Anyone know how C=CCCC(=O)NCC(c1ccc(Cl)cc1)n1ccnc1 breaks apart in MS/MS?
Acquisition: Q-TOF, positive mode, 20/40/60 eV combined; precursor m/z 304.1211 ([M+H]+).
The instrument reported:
peak	m/z	Height	Annotation
1	154.0427	100	C8H9ClN+
2	236.0840	60	C13H15ClNO+
3	119.0734	47	C8H9N+
4	118.0658	28	C8H8N+
5	69.0451	12	C3H5N2+
6	91.0551	6	C7H7+
7	117.0580	6	C8H7N+
Collision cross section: 173.7
